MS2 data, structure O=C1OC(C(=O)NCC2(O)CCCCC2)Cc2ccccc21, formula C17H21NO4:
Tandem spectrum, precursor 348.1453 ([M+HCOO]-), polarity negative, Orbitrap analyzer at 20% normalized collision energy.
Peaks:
strong (>30%): 44.9977 [CHO2-] 302.1393 [C17H20NO4-]
medium (5-30%): 258.1494 [C16H20NO2-]
